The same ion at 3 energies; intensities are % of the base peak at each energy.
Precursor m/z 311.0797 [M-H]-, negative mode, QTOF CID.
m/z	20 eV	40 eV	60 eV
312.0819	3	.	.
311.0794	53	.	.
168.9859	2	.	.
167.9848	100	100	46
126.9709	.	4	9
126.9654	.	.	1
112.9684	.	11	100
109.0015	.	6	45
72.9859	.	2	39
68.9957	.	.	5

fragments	167.9848 C3HF3N3S-
formula	C10H15F3N4O2S
smiles	CC(C)(O)C(C)(C)NC(=O)Nc1nnc(C(F)(F)F)s1
